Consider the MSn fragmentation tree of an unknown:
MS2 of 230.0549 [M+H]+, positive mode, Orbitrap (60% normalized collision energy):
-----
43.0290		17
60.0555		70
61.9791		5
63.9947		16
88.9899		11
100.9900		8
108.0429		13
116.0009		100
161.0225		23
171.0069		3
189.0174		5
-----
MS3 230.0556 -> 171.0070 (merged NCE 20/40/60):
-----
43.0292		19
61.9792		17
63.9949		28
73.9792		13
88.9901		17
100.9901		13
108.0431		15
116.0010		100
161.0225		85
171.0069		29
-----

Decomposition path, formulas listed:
C6H9ClN7O+ -(CH5N3)-> C5H4ClN4O+
What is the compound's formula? C6H8ClN7O. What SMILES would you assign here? NC(N)=NC(=O)c1nc(Cl)c(N)nc1N. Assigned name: Amiloride.
